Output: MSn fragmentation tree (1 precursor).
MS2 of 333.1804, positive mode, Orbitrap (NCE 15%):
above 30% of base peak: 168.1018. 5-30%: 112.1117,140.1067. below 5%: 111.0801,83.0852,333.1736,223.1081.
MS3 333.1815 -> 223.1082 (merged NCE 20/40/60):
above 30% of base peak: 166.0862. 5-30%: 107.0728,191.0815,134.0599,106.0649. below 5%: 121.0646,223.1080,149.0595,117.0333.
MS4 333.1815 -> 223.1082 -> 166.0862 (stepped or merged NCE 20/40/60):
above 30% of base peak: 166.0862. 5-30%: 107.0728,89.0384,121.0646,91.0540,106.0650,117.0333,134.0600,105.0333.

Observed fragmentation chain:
C18H25N2O4+ -(C7H10O)-> C11H15N2O3+ -(C2H3NO)-> C9H12NO2+
{"adduct": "[M+H]+", "formula": "C18H24N2O4", "name": "Methyl 4-(2-(cyclohexanecarboxamido)acetamido)-3-methylbenzoate", "smiles": "COC(=O)c1ccc(NC(=O)CNC(=O)C2CCCCC2)c(C)c1"}
